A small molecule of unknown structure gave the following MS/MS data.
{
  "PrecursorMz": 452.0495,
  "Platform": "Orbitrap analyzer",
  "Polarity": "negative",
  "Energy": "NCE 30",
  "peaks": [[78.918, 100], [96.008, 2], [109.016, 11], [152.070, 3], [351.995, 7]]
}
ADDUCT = [M-H]-
NEUTRAL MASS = 453.0576
PRECURSOR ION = C23H19BrNO4-
FRAGMENTS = 351.995 C18H11BrNO2-; 109.016 C5H3NO2-; 78.918 Br-
DIAGNOSTIC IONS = 78.918 = bromide
FORMULA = C23H20BrNO4
RDBE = 14
CLASS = Lignans, neolignans and related compounds / Aryltetralin lignans
GROUPS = carboxylic acid, imide, benzene ring
SMILES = CC(C)C(C(=O)O)N1C(=O)C2C3c4ccccc4C(Br)(c4ccccc43)C2C1=O
